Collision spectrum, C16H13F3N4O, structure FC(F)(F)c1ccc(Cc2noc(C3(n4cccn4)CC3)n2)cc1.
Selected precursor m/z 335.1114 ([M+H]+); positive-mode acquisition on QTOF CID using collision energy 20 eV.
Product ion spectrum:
80.0502 5
107.0610 86
135.0560 3
159.0424 23
315.1062 19
335.1121 100
Ion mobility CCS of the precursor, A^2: 173.5
